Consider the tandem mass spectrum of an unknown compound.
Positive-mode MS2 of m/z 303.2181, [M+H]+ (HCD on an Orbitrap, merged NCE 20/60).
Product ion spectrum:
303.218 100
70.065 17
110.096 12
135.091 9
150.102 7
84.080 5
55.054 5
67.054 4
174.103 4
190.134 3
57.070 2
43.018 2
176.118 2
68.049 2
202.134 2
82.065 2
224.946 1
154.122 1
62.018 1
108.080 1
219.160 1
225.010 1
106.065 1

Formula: C17H26N4O
Smiles: Cc1cc(NC2CCN(C3CCOCC3)C2)nc(C2CC2)n1
